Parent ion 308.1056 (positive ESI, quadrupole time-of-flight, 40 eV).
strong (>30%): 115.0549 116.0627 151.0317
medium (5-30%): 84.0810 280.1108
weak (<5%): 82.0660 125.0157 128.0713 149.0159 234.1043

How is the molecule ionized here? [M+H]+
So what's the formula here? C16H18ClNO3
Compound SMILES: CC1(C(=O)O)CCN(C(=O)C2(c3cccc(Cl)c3)CC2)C1
Proposed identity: 1-[1-(3-chlorophenyl)cyclopropanecarbonyl]-3-methylpyrrolidine-3-carboxylic acid
